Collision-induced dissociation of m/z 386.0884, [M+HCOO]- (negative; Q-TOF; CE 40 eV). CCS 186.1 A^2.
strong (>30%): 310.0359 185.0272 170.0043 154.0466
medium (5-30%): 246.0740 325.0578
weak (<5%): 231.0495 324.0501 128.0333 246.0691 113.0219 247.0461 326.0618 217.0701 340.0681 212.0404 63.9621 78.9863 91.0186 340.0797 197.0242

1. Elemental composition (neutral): C16H17F2NO3S
2. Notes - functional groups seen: methoxy, aniline nitrogen, benzene ring, aryl fluoride
3. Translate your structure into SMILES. COc1cc(C(C)Nc2ccc(F)c(F)c2)ccc1S(C)(=O)=O
